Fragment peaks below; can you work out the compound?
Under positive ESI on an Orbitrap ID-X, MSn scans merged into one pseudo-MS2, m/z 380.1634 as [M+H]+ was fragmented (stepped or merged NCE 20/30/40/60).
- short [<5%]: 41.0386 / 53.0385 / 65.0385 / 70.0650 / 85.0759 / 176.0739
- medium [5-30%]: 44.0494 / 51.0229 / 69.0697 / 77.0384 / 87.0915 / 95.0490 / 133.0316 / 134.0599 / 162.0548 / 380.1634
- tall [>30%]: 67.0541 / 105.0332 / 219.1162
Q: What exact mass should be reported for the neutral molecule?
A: 379.1566
Q: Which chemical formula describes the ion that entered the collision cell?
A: C18H26N3O4S+
Q: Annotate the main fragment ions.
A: 219.1162 C9H19N2O2S+, 133.0316 C5H9O2S+, 105.0332 C7H5O+, 87.0915 C4H11N2+, 67.0541 C5H7+
Q: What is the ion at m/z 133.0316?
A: C5H9O2S+
Q: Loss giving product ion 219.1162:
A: C9H7NO2
Q: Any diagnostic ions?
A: 105.0332 = benzoyl; 77.0384 = phenyl
Q: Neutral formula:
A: C18H25N3O4S
Q: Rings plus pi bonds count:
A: 8
Q: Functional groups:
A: amide, sulfone, tertiary amine, benzene ring, piperazine
Q: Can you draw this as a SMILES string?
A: C1CS(=O)(=O)CCC1N1CCN(C(=O)CNC(=O)c2ccccc2)CC1
Q: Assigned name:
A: N-(2-(4-(1,1-dioxidotetrahydro-2H-thiopyran-4-yl)piperazin-1-yl)-2-oxoethyl)benzamide
